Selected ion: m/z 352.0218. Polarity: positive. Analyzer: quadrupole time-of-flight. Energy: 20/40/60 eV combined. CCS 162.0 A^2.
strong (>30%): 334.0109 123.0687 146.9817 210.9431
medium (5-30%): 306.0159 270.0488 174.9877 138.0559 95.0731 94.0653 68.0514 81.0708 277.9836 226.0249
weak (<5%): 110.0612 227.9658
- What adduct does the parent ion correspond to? [M+H]+
- Formula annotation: C13H12ClF2NO4S
- Which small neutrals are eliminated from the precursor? H2O (water) to 334.0109, CH2O2 (formic acid (or H2O + CO)) to 306.0159
- SMILES: O=C(O)C1CC2CCC1N2S(=O)(=O)c1c(Cl)ccc(F)c1F
